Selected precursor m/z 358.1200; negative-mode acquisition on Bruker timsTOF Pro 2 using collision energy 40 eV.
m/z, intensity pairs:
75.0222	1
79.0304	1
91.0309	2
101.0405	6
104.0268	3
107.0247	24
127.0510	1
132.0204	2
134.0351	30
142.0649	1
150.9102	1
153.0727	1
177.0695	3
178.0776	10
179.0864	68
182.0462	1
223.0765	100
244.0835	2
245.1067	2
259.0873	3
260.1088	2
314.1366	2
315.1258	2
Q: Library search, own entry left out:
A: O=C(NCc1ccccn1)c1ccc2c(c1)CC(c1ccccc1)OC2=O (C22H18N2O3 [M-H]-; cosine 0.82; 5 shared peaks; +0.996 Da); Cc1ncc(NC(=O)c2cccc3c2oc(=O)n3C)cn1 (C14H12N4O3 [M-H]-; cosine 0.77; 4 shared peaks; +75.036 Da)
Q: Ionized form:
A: [M-H]-
Q: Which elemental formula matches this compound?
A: C21H17N3O3
Q: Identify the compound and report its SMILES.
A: O=C(NCc1ncccn1)c1ccc2c(c1)CC(c1ccccc1)OC2=O
